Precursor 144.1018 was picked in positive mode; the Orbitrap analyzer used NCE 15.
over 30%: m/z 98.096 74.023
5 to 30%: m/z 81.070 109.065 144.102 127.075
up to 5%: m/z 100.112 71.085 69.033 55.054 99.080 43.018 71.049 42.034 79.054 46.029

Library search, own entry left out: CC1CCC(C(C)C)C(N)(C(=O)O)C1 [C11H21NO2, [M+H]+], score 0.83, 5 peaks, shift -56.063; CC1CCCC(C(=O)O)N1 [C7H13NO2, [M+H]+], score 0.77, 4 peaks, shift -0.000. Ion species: [M+H]+. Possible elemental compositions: C7H13NO2 (-0.7 ppm). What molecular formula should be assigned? C7H13NO2. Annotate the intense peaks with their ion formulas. 127.075 C7H11O2+; 109.065 C7H9O+; 98.096 C6H12N+; 81.070 C6H9+; 74.023 C2H4NO2+. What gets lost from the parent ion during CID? H3N (ammonia) to 127.075, CH2O2 (formic acid (or H2O + CO)) to 98.096. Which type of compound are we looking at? Organic acids and derivatives > Carboxylic acids and derivatives. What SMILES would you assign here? OC(=O)C(N)C(C)C1CC1. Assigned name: C7H13NO2. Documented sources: Amanita castanopsidis.
